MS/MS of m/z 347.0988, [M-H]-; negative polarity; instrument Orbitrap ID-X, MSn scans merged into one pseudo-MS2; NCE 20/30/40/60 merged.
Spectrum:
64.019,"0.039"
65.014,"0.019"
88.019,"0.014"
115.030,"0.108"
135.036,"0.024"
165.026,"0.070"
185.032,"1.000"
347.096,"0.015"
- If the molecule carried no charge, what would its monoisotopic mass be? 348.1059
- what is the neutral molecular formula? C14H11F3N8
- Calculate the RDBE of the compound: 12
- Structure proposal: FC(F)(F)c1nc2ccccc2n1CCNc1ccc2nnnn2n1
